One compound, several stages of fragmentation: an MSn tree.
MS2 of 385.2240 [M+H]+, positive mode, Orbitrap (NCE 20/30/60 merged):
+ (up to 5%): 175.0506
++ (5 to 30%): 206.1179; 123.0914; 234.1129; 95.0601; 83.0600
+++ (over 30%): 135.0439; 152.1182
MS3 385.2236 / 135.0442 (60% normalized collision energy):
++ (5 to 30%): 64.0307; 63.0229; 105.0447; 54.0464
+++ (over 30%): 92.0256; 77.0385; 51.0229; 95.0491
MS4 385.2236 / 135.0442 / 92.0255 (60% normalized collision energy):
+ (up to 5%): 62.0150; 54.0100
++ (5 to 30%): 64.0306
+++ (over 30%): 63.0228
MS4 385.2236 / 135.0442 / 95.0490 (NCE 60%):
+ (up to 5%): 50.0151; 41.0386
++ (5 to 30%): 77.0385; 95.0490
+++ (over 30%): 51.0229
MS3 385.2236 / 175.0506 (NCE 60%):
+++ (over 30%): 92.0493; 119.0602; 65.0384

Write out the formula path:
C21H29N4O3+, minus C13H22N4O gives C8H7O2+, minus C2H3O gives C6H4O+
C21H29N4O3+, minus C13H22N4O gives C8H7O2+, minus C2O gives C6H7O+
C21H29N4O3+, minus C12H22N2O gives C9H7N2O2+
{"formula": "C21H28N4O3", "smiles": "c1(OC)ccccc1C(=O)NC(C(=O)N1CCC(c2nccn2C)C1)C(C)C"}
